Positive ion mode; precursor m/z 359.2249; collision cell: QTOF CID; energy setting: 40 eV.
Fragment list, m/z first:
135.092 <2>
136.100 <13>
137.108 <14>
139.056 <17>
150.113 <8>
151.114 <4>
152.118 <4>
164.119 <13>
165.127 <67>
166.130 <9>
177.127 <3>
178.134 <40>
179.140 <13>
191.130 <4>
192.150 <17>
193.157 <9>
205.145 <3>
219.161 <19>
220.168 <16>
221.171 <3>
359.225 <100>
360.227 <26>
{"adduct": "[M+H]+", "formula": "C20H27FN4O", "smiles": "Fc1cc(CN2CCN(c3cc(C)nc(C(C)C)n3)CC2)ccc1OC"}
